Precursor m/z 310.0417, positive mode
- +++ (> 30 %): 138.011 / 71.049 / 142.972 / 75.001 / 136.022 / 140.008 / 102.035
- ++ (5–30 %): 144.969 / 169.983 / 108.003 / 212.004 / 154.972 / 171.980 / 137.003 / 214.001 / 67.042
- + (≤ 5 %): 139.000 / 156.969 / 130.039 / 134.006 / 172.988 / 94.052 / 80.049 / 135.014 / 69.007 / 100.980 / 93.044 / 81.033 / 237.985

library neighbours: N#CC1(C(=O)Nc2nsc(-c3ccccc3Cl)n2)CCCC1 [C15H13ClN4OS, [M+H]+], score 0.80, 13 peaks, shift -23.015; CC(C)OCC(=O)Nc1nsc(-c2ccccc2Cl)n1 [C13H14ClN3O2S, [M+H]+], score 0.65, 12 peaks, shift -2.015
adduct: [M+H]+
candidate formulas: C13H12ClN3O2S (+1.8 ppm), C11H11N5O2S2 (-3.2 ppm), C7H13F2NO8S (+4.6 ppm), C9H10F3N5S2 (+4.7 ppm); 71 CHNOPSFCl formulas within 10 ppm
formula: C13H12ClN3O2S
rdbe: 9
smiles: O=C(Nc1nsc(-c2ccccc2Cl)n1)C1CCCO1
name: N-[5-(2-chlorophenyl)-1,2,4-thiadiazol-3-yl]oxolane-2-carboxamide
instrument: Bruker timsTOF Pro 2
collision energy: 60 eV
ccs: 164.9
